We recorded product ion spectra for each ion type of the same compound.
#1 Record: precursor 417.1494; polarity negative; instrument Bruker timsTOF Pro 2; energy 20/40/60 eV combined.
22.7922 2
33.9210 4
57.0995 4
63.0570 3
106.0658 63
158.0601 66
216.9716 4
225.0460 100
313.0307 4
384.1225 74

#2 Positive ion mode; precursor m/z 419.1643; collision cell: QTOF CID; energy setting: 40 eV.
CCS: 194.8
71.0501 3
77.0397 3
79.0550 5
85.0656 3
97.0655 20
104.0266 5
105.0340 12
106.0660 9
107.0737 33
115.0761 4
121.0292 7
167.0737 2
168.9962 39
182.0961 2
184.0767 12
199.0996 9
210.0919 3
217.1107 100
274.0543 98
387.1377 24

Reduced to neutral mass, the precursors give 418.1567 from 417.1494 as [M-H]-, 418.1570 from 419.1643 as [M+H]+.
From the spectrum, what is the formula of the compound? C21H26N2O5S. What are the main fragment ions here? from the [M-H]- precursor, 158.0601 C10H8NO-; 106.0658 C7H8N-. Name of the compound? N-[2-methoxy-1-(oxolan-2-yl)ethyl]-3-[methyl(phenyl)sulfamoyl]benzamide. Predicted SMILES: COCC(NC(=O)c1cccc(S(=O)(=O)N(C)c2ccccc2)c1)C1CCCO1.
